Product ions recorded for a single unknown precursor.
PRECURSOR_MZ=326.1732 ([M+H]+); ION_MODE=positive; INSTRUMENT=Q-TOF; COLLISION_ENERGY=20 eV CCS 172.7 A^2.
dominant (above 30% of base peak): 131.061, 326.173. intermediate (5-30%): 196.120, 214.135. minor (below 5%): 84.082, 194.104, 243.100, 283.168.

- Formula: C16H19N7O
- Assigned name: 1-{1-[(1H-indazol-7-yl)methyl]piperidin-3-yl}-1H-1,2,4-triazole-3-carboxamide
- SMILES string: NC(=O)c1ncn(C2CCCN(Cc3cccc4cn[nH]c34)C2)n1
